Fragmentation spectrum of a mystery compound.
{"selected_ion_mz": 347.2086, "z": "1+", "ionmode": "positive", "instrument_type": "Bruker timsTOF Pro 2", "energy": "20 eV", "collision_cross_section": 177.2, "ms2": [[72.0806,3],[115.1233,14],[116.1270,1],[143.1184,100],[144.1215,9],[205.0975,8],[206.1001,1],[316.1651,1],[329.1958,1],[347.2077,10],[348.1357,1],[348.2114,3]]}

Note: [M+H]+ assumed; M = 347.2086 - 1.0073 = 346.2013 Da.
For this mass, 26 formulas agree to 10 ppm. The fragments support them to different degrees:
C11H26N10OS +0.4 ppm, 89%
C18H26N4O3 +2.4 ppm, 89%
C13H27ClN8O +4.9 ppm, 89%
C16H25F3N4O +9.5 ppm, 89%
Equal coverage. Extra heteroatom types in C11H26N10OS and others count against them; C18H26N4O3 stands (+2.4 ppm, RDBE 8).
Observed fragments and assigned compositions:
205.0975 C11H13N2O2+, loss of C7H14N2O
143.1184 C7H15N2O+, loss of C11H12N2O2
115.1233 C6H15N2+, loss of C12H12N2O3
72.0806 C4H10N+, loss of C14H17N3O3
Substructure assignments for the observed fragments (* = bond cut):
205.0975 *C(=O)NCCc1cccc(C(=O)NC)c1
143.1184 *N1CCCN(CC)C(=O)C1
72.0806 *CCN(*)CC
We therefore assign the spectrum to CCN1CCCN(C(=O)NCCc2cccc(C(=O)NC)c2)CC1=O, a compound of formula C18H26N4O3.
